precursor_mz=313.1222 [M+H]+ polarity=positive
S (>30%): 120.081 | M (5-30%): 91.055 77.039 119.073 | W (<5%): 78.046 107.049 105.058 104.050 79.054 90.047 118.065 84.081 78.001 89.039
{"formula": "C14H20N2O4S", "fragments": "120.081 C8H10N+, 91.055 C7H7+, 77.039 C6H5+", "name": "2-methyl-1-{[4-(methylsulfamoyl)phenyl]methyl}pyrrolidine-2-carboxylic acid", "smiles": "CNS(=O)(=O)c1ccc(CN2CCCC2(C)C(=O)O)cc1", "instrument": "Bruker timsTOF Pro 2", "collision_energy": "60 eV", "ccs": "177.2"}
